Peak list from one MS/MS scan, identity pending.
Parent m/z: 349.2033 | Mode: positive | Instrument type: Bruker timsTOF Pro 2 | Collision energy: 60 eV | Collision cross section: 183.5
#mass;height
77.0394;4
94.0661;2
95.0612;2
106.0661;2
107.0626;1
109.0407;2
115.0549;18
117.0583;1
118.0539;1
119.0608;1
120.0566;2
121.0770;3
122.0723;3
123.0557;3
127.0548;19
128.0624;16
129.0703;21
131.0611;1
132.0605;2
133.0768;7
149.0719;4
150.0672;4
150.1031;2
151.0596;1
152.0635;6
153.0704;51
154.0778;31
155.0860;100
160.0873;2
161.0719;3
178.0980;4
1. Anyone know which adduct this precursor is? [M+H]+
2. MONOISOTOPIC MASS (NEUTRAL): 348.1950
3. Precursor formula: C21H25N4O+
4. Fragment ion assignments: 155.0860 C12H11+; 154.0778 C12H10+; 153.0704 C12H9+
5. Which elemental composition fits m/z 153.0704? C12H9+
6. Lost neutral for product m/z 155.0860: C9H14N4O
7. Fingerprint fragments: 77.0394 = phenyl
8. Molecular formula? C21H24N4O
9. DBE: 12
10. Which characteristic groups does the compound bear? amide, secondary amine, benzene ring, piperidine, pyrazole
11. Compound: N-[1-(naphthalen-1-yl)ethyl]-3-(piperidin-3-yl)-1H-pyrazole-4-carboxamide
12. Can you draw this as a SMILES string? CC(NC(=O)c1c[nH]nc1C1CCCNC1)c1cccc2ccccc12
